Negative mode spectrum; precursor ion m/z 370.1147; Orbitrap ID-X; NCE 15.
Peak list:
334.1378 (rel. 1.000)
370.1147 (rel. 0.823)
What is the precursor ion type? [M+Cl]-. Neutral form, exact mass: 335.1457. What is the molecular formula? C14H20F3N3O3. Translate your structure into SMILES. Cc1noc(C(F)(F)F)c1C(=O)NCC(C)(C)N1CCOCC1.
